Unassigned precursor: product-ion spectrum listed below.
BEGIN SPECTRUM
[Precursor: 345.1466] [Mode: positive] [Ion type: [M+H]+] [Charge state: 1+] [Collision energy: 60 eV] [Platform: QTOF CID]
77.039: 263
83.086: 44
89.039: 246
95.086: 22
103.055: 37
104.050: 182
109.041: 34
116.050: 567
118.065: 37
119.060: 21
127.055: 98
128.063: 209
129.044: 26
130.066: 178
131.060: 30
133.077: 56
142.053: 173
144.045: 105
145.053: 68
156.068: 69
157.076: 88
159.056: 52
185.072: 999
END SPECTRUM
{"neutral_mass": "344.1386", "precursor_ion": "C19H17N6O+", "fragments": "185.072 C11H9N2O+, 157.076 C10H9N2+, 156.068 C10H8N2+, 142.053 C9H6N2+, 77.039 C6H5+", "diagnostic_ions": "77.039 = phenyl", "formula": "C19H16N6O", "rdbe": "15", "groups": "amide; benzene ring; pyrazole", "smiles": "Cc1nn(-c2ccccc2)cc1C(=O)Nc1nncn1-c1ccccc1"}
